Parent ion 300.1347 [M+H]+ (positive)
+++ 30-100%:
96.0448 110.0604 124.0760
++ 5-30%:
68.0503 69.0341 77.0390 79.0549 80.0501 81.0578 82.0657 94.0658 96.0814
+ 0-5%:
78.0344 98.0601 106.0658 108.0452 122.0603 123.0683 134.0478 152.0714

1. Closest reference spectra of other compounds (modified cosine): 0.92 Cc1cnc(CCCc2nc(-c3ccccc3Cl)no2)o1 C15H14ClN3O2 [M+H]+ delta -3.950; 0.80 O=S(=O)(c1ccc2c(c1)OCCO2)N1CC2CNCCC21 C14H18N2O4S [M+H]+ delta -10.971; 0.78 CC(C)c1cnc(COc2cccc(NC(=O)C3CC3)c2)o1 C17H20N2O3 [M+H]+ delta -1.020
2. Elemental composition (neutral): C16H17N3O3
3. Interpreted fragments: 124.0760 C7H10NO+, 110.0604 C6H8NO+, 96.0814 C6H10N+, 96.0448 C5H6NO+, 80.0501 C5H6N+
4. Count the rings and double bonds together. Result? 10
5. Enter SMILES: COc1ccccc1-c1noc(CCCc2ncc(C)o2)n1
6. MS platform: Bruker timsTOF Pro 2
7. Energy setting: 60 eV
8. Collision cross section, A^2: 167.5
